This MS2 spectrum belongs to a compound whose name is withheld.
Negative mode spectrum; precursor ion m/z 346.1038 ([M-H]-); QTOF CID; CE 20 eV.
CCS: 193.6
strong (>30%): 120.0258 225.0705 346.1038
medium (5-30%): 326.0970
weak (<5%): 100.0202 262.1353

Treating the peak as [M-H]- leaves a neutral of 346.1038 + 1.0073 = 347.1111 Da.
Accurate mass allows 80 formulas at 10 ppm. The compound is C17H18FN3O2S (+2.0 ppm, 10 rings plus double bonds).
Fragment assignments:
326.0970 C17H16N3O2S-, loss of hydrogen fluoride (FH)
225.0705 C10H13N2O2S-, loss of C7H4FN
120.0258 C7H3FN-, loss of C10H14N2O2S
Cleaved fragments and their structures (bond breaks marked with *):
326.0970 *c1ccc(C#N)cc1CNc1ccc(S(=O)(=O)NC(C)C)cc1
225.0705 *CNc1ccc(S(=O)(=O)NC(C)C)cc1
120.0258 *c1cc(C#N)ccc1F
Spectrum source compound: c1(F)ccc(C#N)cc1CNc1ccc(S(=O)(=O)NC(C)C)cc1, C17H18FN3O2S.
